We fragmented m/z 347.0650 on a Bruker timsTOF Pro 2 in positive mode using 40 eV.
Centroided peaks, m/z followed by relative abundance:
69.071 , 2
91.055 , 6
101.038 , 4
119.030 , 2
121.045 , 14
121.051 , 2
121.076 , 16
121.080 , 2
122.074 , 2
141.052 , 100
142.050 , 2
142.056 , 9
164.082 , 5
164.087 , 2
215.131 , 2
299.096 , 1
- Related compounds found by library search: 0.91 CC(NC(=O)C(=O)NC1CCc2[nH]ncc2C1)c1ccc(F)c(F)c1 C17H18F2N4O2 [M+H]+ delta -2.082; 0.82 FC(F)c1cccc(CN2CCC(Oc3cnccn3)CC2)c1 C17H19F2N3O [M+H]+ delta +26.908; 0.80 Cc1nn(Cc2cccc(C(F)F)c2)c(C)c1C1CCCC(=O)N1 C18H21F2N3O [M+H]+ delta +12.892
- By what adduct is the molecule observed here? [M+Na]+
- What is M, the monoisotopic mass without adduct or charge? 324.0755
- Formula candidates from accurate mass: C12H15F3N2O3S (+0.7 ppm), C16H18FO2PS (+2.7 ppm), C13H8F4N6 (+3.5 ppm); 86 CHNOPSFCl formulas within 10 ppm
- Give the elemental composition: C12H15F3N2O3S
- Top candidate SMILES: CC(=O)NCCNS(=O)(=O)c1ccc(C)c(C(F)(F)F)c1
